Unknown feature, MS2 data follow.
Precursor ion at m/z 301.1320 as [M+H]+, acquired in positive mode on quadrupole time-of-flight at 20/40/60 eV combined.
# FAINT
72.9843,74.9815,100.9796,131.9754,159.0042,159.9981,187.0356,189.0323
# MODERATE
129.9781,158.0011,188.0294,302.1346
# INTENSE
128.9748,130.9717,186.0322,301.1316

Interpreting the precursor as [M+H]+ gives M = 301.1320 - 1.0073, i.e. 300.1247 Da.
Candidates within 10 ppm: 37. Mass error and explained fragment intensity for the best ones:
C10H22FN2O5P -1.0 ppm, 69%
C11H22ClFN2O4 -1.6 ppm, 69%
C14H21ClN2O3 +2.2 ppm, 69%
C13H21N2O4P +2.8 ppm, 69%
C12H20N4O3S -3.0 ppm, 70%
Coverage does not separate C14H21ClN2O3 from C12H20N4O3S; the formula is C14H21ClN2O3 (+2.2 ppm, RDBE 5).
Explaining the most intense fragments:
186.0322 C8H9ClNO2+, loss of C6H13NO
158.0011 C6H5ClNO2+, loss of C8H17NO
128.9748 C5H2ClO2+, loss of C9H20N2O
72.9843 C3H2Cl+, loss of C11H20N2O3
Result: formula C14H21ClN2O3, SMILES CC1CN(CCCNC(=O)c2ccc(Cl)o2)CC(C)O1
Positional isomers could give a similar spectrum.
